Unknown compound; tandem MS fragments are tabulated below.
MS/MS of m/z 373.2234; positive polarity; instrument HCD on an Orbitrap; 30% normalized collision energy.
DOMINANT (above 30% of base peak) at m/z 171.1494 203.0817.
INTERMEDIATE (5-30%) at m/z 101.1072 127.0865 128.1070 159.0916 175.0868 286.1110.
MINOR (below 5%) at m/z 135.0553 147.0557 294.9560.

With [M+H]+ as the ion type, we get M = 373.2234 - 1.0073 = 372.2161.
5 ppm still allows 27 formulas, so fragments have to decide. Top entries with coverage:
C20H28N4O3 0.0 ppm, 96%
C10H26F2N10O3 +1.0 ppm, 88%
C13H28N10OS -1.9 ppm, 96%
C15H29ClN8O +2.3 ppm, 81%
Coverage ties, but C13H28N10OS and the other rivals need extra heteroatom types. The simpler C20H28N4O3 is right (0.0 ppm; RDBE 9).
The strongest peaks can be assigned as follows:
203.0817 C11H11N2O2+, loss of C9H18N2O
175.0868 C10H11N2O+, loss of C10H18N2O2
171.1494 C9H19N2O+, loss of C11H10N2O2
159.0916 C10H11N2+, loss of C10H18N2O3
101.1072 C5H13N2+, loss of C15H16N2O3
Interpreted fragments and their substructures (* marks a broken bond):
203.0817 *C(=O)Nc1ccccc1N1CCCC1=O
175.0868 *Nc1ccccc1N1CCCC1=O
171.1494 *N1CCCN(C(=O)C(C)C)CC1
101.1072 *N1CCCN(*)CC1
Spectrum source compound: CC(C)C(=O)N1CCCN(C(=O)Nc2ccccc2N2CCCC2=O)CC1, C20H28N4O3.
